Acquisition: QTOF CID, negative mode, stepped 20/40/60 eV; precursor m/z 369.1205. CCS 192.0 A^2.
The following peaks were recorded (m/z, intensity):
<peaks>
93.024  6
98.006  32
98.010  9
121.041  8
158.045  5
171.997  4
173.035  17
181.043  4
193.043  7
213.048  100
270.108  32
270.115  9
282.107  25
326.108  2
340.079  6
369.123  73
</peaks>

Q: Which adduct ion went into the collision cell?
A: [M-H]-
Q: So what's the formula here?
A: C16H20F2N4O2S
Q: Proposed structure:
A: CCC(NC(=O)NCc1ccnc(OCC(F)F)c1)c1nc(C)cs1
Q: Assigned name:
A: 1-{[2-(2,2-difluoroethoxy)pyridin-4-yl]methyl}-3-[1-(4-methyl-1,3-thiazol-2-yl)propyl]urea
